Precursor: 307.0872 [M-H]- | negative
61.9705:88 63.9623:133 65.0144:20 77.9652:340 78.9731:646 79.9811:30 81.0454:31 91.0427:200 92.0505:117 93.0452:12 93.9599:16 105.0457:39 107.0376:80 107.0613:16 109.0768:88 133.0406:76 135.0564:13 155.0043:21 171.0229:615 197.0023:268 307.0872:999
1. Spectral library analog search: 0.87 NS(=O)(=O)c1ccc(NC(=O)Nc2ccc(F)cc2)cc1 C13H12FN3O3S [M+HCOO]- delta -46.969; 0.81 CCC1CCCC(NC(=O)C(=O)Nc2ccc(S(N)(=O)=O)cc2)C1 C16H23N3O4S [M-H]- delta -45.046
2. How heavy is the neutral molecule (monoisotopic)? 308.0943
3. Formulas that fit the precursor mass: C13H16N4O3S (+0.5 ppm), C8H19F3N4OS2 (-2.5 ppm), C7H19Cl2FN6O2 (+4.6 ppm); 28 CHNOPSFCl formulas within 5 ppm
4. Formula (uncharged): C13H16N4O3S
5. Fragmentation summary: 171.0229 C6H7N2O2S-; 78.9731 HNO2S-; 77.9652 NO2S-
6. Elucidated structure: CCn1ncc(C(=O)Nc2ccc(S(N)(=O)=O)cc2)c1C
7. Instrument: Orbitrap ID-X, MSn scans merged into one pseudo-MS2
8. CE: stepped or merged NCE 20/40/45/60
